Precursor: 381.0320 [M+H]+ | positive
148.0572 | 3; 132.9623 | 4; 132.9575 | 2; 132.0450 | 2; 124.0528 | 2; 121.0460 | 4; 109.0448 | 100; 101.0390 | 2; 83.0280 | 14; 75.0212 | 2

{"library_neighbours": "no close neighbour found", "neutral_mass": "380.0243", "formula": "C16H11Cl2FN4O2", "name": "N-(3,5-dichloro-4-hydroxyphenyl)-1-[(3-fluorophenyl)methyl]-1H-1,2,3-triazole-4-carboxamide", "smiles": "O=C(Nc1cc(Cl)c(O)c(Cl)c1)c1cn(Cc2cccc(F)c2)nn1", "instrument": "Bruker timsTOF Pro 2", "collision_energy": "60 eV", "ccs": "185.5"}
